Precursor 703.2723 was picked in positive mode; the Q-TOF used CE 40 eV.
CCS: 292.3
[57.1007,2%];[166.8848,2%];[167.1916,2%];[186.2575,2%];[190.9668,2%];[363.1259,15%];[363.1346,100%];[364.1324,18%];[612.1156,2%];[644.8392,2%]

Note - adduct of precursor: [2M+Na]+
What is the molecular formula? C19H20N2O4
